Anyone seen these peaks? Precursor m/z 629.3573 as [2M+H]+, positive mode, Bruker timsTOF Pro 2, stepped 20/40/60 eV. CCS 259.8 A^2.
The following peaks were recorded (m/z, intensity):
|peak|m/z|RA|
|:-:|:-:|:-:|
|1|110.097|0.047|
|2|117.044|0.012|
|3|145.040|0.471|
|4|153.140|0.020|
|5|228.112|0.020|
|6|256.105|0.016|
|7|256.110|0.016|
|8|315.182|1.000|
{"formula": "C17H22N4O2", "fragments": "315.182 C17H23N4O2+, 145.040 C8H5N2O+, 110.097 C7H12N+", "smiles": "CCCNC(=O)C1CCN(C(=O)c2cccc3[nH]ncc23)CC1", "name": "1-(1H-indazole-4-carbonyl)-N-propylpiperidine-4-carboxamide"}
